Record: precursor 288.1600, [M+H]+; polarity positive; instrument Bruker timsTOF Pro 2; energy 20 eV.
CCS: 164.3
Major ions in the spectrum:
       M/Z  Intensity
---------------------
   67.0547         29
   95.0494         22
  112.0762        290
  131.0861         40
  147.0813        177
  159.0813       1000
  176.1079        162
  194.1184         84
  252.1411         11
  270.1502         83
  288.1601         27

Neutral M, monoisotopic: 287.1521
Which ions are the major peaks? 194.1184 C11H16NO2+, 176.1079 C11H14NO+, 159.0813 C11H11O+, 147.0813 C10H11O+, 112.0762 C6H10NO+
How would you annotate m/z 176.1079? C11H14NO+
Which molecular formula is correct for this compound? C17H21NO3
Structure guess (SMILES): Cc1cccc(CC(CNC(=O)C2CC=CC2)C(=O)O)c1
